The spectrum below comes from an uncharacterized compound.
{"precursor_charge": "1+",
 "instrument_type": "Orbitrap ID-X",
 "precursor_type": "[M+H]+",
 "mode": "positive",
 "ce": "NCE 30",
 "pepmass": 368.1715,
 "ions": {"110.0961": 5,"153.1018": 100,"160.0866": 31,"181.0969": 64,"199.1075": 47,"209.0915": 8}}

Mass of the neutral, [M+H]+ basis: 368.1715 - 1.0073 = 367.1642 Da
Tolerance 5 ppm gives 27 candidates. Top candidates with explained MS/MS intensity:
C19H21N5O3 -0.6 ppm, 100%
C14H22ClN9O +1.7 ppm, 100%
C13H22N9O2P +2.2 ppm, 100%
C16H22FN5O4 -3.7 ppm, 100%
Tied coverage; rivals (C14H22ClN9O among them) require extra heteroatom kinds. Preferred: C19H21N5O3, -0.6 ppm, RDBE 12.
Explaining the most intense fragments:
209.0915 C10H13N2O3+, loss of C9H9N3
181.0969 C9H13N2O2+, loss of C10H9N3O
160.0866 C9H10N3+, loss of C10H12N2O3
153.1018 C8H13N2O+, loss of C11H9N3O2
110.0961 C7H12N+, loss of C12H10N4O3
In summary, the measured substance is O=C(CN1C(=O)NC2(CCCCC2)C1=O)Nc1cccc(-c2cn[nH]c2)c1, of composition C19H21N5O3.
